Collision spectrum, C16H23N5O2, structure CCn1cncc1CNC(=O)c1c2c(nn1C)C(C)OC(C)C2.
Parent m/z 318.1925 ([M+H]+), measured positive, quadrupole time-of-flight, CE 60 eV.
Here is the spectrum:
strong (>30%): 81.046 109.077 149.072
medium (5-30%): 80.050 94.066 97.077 123.092 152.083
CCS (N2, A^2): 186.8
